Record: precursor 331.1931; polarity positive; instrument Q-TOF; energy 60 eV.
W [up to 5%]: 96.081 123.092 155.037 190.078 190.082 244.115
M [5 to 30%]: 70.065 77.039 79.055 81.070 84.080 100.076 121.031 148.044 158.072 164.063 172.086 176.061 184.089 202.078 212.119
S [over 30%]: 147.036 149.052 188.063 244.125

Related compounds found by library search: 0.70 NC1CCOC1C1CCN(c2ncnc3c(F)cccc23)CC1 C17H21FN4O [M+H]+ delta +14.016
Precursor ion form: [M+H]+
Which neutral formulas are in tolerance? C18H23FN4O (+0.7 ppm), C17H28ClFN2O (-4.8 ppm), C11H20F2N10 (+5.4 ppm), C8H27ClN10S (+8.7 ppm); 31 CHNOPSFCl formulas within 10 ppm
Best-fit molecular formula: C18H23FN4O
Functional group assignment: tertiary amine, benzene ring, piperidine, morpholine, pyrimidine, aryl fluoride
Annotated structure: N1(c2ncnc3cccc(F)c23)CCCCC1CN1CCOCC1
